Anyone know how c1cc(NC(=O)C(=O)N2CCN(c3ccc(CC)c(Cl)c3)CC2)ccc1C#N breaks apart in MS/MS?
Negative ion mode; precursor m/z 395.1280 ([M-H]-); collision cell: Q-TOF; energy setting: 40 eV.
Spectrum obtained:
#m/e	Abundance
395.1289	4
223.1014	11
143.0252	100
117.0467	25
Collision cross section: 207.6
